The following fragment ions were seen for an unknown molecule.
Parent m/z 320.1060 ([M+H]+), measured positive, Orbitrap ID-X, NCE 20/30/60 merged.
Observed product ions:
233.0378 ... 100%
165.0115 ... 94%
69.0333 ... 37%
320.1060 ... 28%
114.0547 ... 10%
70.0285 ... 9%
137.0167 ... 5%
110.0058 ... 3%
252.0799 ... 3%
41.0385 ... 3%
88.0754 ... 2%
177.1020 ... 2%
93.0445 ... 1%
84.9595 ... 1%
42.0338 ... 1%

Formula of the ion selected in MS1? C15H18N3O3S+
Looking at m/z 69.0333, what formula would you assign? C4H5O+
Formula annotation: C15H17N3O3S
Unsaturation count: 9
Functional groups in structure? amide, nitrile, morpholine, thiophene
Identified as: N-[3-cyano-4-methyl-5-(morpholin-4-ylcarbonyl)thien-2-yl]cyclopropanecarboxamide
Structure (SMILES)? Cc1c(C(=O)N2CCOCC2)sc(NC(=O)C2CC2)c1C#N
